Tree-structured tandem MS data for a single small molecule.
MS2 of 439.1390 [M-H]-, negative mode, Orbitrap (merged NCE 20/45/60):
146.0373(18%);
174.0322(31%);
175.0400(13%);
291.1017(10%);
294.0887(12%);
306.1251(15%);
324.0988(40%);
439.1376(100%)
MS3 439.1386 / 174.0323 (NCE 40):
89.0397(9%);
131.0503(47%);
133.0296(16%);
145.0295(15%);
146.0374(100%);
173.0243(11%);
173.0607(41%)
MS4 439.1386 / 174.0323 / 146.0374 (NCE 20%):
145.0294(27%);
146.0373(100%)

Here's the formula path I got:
C24H23O8-, minus C14H17O5 gives C10H6O3-, minus CO gives C9H6O2-
FORMULA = C24H24O8
CLASS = Phenylpropanoids and polyketides > Depsides and depsidones
NP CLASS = Polyketides > Aromatic polyketides > Depsidones
SMILES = c1(C(C)=CC(=O)O)cc(O)c(CO)c2c1C(=O)Oc1c(C)c(OC)cc(C(C)=CC)c1O2
NAME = Auranticin A
